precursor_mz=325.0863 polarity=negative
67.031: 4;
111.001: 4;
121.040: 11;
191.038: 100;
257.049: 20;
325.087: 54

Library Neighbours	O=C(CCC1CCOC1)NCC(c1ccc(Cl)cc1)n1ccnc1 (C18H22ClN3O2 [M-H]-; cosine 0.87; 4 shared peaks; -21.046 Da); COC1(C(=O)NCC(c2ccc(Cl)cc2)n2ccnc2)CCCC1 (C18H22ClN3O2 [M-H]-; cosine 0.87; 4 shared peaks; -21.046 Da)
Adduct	[M-H]-
Neutral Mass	326.0934
Formula	C17H15ClN4O
Fragments	257.049 C14H10ClN2O-; 191.038 C10H8ClN2-; 121.040 C6H5N2O-
Smiles	O=C(NCC(c1ccc(Cl)cc1)n1ccnc1)c1ccncc1
Name	N-[2-(4-chlorophenyl)-2-(1H-imidazol-1-yl)ethyl]pyridine-4-carboxamide
Instrument	Bruker timsTOF Pro 2
Collision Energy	20 eV
Ccs	178.1
